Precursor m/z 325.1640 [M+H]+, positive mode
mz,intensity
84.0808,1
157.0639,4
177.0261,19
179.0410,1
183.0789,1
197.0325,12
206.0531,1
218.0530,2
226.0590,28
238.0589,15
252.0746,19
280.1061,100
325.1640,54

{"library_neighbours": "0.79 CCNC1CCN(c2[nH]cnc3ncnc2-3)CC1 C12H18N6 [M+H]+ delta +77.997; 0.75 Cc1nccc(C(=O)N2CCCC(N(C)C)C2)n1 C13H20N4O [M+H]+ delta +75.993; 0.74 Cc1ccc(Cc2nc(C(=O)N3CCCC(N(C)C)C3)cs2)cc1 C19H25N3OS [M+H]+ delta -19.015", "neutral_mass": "324.1562", "candidate_formulas": "C11H25N4O5P (+1.4 ppm), C16H19F3N4 (+1.7 ppm), C14H16N10 (+2.4 ppm), C13H23F3N4S (-8.7 ppm); 34 CHNOPSFCl formulas within 10 ppm", "formula": "C16H19F3N4", "precursor_ion": "C16H20F3N4+", "fragments": "280.1061 C14H13F3N3+; 252.0746 C12H9F3N3+; 238.0589 C11H7F3N3+; 226.0590 C10H7F3N3+; 177.0261 C9H3F2N2+", "neutral_losses": "C2H7N (dimethylamine or ethylamine) to 280.1061", "smiles": "CN(C)C1CCCN(c2ncnc3c(C(F)(F)F)cccc23)C1", "instrument": "Bruker timsTOF Pro 2", "collision_energy": "stepped 20/40/60 eV", "ccs": "171.5"}
